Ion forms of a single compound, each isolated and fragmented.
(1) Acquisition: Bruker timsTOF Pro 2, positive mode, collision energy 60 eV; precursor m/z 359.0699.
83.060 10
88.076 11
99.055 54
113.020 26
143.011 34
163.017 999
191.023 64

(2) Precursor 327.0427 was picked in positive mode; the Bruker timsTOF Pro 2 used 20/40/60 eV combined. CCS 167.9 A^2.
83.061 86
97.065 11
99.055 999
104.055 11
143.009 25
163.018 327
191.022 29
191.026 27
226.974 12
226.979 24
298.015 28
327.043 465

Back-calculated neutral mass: 358.0626 from 359.0699 as [M+H]+; 358.0616 from 327.0427 as [M+H-CH3OH]+.
1. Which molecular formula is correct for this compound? C12H14F4N2O4S
2. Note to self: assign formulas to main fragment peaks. from the [M+H-CH3OH]+ precursor, 163.018 C4H7N2O3S+, 99.055 C4H7N2O+, 83.061 C4H7N2+
3. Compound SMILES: COCCN(CC(N)=O)S(=O)(=O)c1ccc(F)c(C(F)(F)F)c1
